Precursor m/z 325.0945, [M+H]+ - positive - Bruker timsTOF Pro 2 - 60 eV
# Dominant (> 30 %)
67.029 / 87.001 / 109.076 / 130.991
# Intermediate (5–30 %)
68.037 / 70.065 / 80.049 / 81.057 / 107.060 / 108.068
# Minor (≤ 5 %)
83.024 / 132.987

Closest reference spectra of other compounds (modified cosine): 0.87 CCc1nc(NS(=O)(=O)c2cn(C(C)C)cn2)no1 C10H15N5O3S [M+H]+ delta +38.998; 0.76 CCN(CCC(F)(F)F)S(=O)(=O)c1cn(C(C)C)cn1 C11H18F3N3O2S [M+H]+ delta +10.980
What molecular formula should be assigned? C11H15F3N4O2S
Q: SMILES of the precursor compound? CC(C)n1cnc(S(=O)(=O)N(CCC#N)CC(F)(F)F)c1
